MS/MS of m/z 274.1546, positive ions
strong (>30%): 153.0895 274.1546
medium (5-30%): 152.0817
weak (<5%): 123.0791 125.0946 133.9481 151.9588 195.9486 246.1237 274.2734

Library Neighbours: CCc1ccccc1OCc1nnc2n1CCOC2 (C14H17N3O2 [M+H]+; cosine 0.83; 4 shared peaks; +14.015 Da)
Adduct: [M+H]+
Formula: C15H19N3O2
Fragments: 153.0895 C7H11N3O+; 152.0817 C7H10N3O+; 123.0791 C6H9N3+
Smiles: CCc1ccccc1OCc1nnc2n1CCOCC2
Instrument: Orbitrap ID-X
Collision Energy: NCE 20
